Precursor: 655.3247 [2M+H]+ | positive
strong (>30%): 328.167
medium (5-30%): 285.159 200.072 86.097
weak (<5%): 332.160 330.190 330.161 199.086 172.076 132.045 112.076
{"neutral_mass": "327.1583", "formula": "C18H21N3O3", "smiles": "CC1CCN(C(=O)NCc2cccc(NC(=O)c3ccco3)c2)C1", "instrument": "Bruker timsTOF Pro 2", "collision_energy": "stepped 20/40/60 eV", "ccs": "240.8"}
